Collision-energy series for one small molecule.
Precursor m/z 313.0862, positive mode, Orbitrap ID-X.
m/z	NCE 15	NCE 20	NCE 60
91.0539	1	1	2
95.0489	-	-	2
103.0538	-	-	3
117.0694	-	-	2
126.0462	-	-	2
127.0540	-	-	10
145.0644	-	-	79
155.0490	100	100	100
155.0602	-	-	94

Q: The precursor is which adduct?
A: [M+H]+
Q: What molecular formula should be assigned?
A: C14H12N6OS
Q: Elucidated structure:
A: n1(C)nnc(NC(=S)NC(=O)c2cccc3ccccc23)n1
Q: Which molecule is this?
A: N-[(2-methyltetrazol-5-yl)carbamothioyl]naphthalene-1-carboxamide
